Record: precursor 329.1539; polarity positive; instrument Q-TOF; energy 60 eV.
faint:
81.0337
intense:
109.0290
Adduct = [M+H]+
Candidate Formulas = C20H21FO3 (-2.6 ppm), C15H24N2O4S (+2.9 ppm), C14H27F2O2PS (+8.8 ppm), C15H21FN2O5 (+9.7 ppm); 50 CHNOPSFCl formulas within 10 ppm
Formula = C15H24N2O4S
Fragments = 109.0290 C6H5O2+
Smiles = O=S(=O)(NCC1CCCN(C(=O)c2ccoc2C)C1)C(C)C
